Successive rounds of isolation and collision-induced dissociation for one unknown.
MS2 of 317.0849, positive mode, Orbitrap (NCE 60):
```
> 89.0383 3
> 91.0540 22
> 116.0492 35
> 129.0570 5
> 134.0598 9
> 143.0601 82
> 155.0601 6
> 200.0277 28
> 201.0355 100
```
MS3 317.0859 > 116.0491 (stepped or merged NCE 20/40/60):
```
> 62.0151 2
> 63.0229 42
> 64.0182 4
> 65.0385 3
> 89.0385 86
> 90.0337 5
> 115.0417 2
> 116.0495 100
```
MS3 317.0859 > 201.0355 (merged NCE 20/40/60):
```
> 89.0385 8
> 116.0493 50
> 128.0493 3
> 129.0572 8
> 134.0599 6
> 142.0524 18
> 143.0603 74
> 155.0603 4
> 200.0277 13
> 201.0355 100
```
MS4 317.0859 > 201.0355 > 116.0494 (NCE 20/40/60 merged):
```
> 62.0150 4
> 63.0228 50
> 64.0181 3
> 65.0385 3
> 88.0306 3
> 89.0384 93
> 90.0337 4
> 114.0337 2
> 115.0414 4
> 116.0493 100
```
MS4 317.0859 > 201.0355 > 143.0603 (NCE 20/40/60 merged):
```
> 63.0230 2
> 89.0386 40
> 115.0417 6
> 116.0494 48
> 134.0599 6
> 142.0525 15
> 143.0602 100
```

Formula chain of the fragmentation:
C18H13N4S+ -(C10H7N3S)-> C8H6N+
C18H13N4S+ -(C8H6N)-> C10H7N3S+ -(C2HN2S)-> C8H6N+
{"adduct": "[M+H]+", "formula": "C18H12N4S", "smiles": "N#Cc1ccccc1CSc1nnc2ccc3ccccc3n12"}
